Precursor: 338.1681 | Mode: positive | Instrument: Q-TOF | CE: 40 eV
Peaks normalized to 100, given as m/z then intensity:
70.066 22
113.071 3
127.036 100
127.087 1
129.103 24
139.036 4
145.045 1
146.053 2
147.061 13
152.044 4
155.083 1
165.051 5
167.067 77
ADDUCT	[M+H]+
FORMULA	C17H21F2N3O2
SMILES	CNC(=O)C1CCCN1C(=O)NC(c1cc(F)ccc1F)C1CC1
